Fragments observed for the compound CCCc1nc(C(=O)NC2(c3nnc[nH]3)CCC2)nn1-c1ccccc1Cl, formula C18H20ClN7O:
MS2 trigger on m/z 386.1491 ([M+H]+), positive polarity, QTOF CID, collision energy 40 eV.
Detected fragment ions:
#	m/z	Abundance	label
1	78.0342	38	C5H4N+
2	95.0609	44	C5H7N2+
3	107.0483	35
4	122.0717	529	C6H8N3+
5	151.0060	72
6	179.0013	21
7	248.0588	999	C12H11ClN3O+
8	265.0852	128	C12H14ClN4O+
9	266.0719	109
CCS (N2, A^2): 198.2
